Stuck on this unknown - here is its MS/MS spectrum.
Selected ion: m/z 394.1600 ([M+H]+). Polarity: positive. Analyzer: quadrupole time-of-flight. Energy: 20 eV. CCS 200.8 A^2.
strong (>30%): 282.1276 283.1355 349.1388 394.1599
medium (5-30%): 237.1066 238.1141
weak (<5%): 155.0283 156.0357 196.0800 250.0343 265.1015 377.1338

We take [M+H]+, so the intact neutral weighs 394.1600 - 1.0073 = 393.1527 Da.
Elemental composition C19H24FN3O3S (+1.2 ppm, RDBE 9), picked from 116 formulas within 10 ppm.
Fragment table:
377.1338 C19H22FN2O3S+, loss of ammonia (H3N)
349.1388 C18H22FN2O2S+, loss of formamide (or NH3 + CO) (CH3NO)
282.1276 C13H20N3O2S+, loss of C6H5FO
250.0343 C12H9FNO2S+, loss of C7H16N2O
Annotation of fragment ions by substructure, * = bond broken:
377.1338 *C(=O)C(CC)(NC(=O)c1sc(COc2ccc(F)cc2)nc1C)C(C)C
349.1388 *C(CC)(NC(=O)c1sc(COc2ccc(F)cc2)nc1C)C(C)C
282.1276 *Cc1nc(C)c(C(=O)NC(CC)(C(N)=O)C(C)C)s1
250.0343 *C(=O)c1sc(COc2ccc(F)cc2)nc1C
Output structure NC(=O)C(CC)(NC(=O)c1sc(COc2ccc(F)cc2)nc1C)C(C)C, formula C19H24FN3O3S.
